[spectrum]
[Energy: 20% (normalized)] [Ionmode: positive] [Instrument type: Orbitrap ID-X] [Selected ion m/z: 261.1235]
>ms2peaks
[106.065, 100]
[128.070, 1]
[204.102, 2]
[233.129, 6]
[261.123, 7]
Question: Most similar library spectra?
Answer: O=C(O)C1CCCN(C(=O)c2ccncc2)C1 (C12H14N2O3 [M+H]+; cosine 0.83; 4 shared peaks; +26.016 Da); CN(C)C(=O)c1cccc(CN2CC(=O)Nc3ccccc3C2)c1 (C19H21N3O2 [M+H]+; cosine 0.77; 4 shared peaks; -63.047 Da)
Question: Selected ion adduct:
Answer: [M+H]+
Question: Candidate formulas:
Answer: C14H16N2O3 (+0.5 ppm), C12H18F2N2S (+1.3 ppm), C7H16N8OS (-2.1 ppm), C11H20ClF3O (+2.9 ppm), C11H17FN2O4 (-3.9 ppm); 10 CHNOPSFCl formulas within 5 ppm
Question: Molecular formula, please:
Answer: C14H16N2O3
Question: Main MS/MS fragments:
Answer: 233.129 C13H17N2O2+; 106.065 C7H8N+
Question: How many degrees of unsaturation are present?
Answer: 8
Question: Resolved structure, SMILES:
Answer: O=C1CN(CC2CCC(=O)O2)Cc2ccccc2N1
